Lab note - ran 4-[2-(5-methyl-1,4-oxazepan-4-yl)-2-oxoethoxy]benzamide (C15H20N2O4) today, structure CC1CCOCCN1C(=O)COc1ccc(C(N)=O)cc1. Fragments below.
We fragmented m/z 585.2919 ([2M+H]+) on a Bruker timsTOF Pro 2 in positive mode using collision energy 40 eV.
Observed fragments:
128.106 3
221.091 19
222.077 21
276.124 11
277.119 2
293.151 100
Ion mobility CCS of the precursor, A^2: 235.0
